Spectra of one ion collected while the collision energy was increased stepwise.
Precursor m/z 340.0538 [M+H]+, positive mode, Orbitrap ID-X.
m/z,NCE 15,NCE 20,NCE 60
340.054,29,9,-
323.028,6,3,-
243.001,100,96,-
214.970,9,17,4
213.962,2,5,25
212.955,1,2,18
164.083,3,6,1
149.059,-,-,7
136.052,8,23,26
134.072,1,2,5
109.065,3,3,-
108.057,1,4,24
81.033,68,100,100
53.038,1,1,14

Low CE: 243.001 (C10H12BrO2+) most intense. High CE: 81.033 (C5H5O+) most intense.
1. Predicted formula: C15H18BrNO3
2. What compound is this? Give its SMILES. o1cccc1CNCc1cc(Br)cc(OC)c1OCC
